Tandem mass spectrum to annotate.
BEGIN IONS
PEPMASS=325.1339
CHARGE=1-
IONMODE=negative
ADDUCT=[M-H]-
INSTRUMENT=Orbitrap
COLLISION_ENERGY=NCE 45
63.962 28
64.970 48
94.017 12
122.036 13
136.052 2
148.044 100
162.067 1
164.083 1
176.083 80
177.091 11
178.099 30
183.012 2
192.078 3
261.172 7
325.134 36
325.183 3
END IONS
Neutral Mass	326.1413
Formula	C14H22N4O3S
Smiles	C1CN(C(=O)c2cn[nH]c2)CCC1S(=O)(=O)N1CCCCC1
